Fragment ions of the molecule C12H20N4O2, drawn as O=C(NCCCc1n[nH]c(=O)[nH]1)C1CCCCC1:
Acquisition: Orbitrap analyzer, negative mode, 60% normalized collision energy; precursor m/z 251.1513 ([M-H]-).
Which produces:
	41.998[100]
	124.051[8]
	126.092[33]
	141.078[58]
